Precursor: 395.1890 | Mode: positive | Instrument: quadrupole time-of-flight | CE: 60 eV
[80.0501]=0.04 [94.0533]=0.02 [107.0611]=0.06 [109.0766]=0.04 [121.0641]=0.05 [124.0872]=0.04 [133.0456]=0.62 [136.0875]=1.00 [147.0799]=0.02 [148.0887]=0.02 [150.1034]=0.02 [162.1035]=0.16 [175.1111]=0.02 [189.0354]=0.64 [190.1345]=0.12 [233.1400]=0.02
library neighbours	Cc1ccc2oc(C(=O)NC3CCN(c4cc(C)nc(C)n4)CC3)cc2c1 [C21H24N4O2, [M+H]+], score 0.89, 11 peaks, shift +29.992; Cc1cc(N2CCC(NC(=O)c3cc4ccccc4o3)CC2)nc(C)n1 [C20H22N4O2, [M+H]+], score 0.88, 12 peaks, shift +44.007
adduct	[M+H]+
formula	C22H23FN4O2
fragments	189.0354 C11H6FO2+, 133.0456 C9H6F+, 124.0872 C6H10N3+
smiles	c1cccc(F)c1-c1ccc(C(=O)NC2CCN(c3cc(CC)ncn3)CC2)o1
